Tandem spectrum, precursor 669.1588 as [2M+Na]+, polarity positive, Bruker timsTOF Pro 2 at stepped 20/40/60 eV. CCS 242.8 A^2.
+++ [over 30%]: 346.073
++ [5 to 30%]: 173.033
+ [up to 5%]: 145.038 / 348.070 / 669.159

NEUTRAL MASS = 323.0837
FORMULA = C15H15ClFN3O2
GROUPS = amide; benzene ring; aryl fluoride; aryl chloride
SMILES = Cc1nc(C(=O)N(C)Cc2ccc(Cl)c(F)c2)c(=O)[nH]c1C
